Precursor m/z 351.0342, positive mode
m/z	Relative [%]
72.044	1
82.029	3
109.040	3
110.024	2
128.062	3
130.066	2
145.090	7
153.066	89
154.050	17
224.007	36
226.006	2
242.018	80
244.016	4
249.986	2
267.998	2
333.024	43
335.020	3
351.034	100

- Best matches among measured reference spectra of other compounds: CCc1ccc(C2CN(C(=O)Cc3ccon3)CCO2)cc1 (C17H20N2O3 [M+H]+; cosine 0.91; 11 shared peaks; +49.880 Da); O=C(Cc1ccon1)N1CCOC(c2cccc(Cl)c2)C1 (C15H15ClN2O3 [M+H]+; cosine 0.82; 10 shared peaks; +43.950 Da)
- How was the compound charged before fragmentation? [M+H]+
- Write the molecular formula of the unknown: C15H15BrN2O3
- Note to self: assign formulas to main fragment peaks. 333.024 C15H14BrN2O2+, 242.018 C10H13BrNO+, 224.007 C10H11BrN+, 154.050 C7H8NO3+, 153.066 C7H9N2O2+, 145.090 C10H11N+, 128.062 C10H8+, 109.040 C5H5N2O+
- From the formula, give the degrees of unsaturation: 9
- Please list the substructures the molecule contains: amide; benzene ring; morpholine; aryl bromide
- Annotated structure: O=C(Cc1ccon1)N1CCOC(c2cccc(Br)c2)C1
- MS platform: Bruker timsTOF Pro 2
- Which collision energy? 20 eV
- CCS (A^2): 174.0
